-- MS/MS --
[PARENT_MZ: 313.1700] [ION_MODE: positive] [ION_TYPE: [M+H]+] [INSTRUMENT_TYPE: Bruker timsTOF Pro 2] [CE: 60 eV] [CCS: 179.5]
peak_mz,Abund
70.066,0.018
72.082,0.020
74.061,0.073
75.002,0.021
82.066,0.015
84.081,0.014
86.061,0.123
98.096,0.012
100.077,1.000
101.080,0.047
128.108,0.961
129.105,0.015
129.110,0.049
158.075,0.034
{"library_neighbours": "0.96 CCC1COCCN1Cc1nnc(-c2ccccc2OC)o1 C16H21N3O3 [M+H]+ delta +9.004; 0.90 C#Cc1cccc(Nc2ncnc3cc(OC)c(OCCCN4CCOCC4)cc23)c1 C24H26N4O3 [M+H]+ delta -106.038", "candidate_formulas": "C22H20N2 (+0.2 ppm), C14H24N4O2S (+2.3 ppm), C14H21FN4O3 (+9.5 ppm); 28 CHNOPSFCl formulas within 10 ppm", "formula": "C14H24N4O2S", "precursor_ion": "C14H25N4O2S+", "fragments": "158.075 C6H12N3S+, 128.108 C7H14NO+, 100.077 C5H10NO+, 86.061 C4H8NO+, 74.061 C3H8NO+", "diagnostic_ions": "100.077 = methylene-morpholinium", "smiles": "CCCCc1nnc(NC(=O)CN2CCOCC2CC)s1"}
